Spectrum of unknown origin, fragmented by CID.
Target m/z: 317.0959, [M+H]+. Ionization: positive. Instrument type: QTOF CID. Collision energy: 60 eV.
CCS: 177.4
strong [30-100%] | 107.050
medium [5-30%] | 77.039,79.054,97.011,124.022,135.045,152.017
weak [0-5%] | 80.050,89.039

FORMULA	C16H16N2O3S
SMILES	c1cc(C(=O)O)ccc1CN(C)C(=O)c1csc(C2CC2)n1
NAME	4-{[1-(2-cyclopropyl-1,3-thiazol-4-yl)-N-methylformamido]methyl}benzoic acid
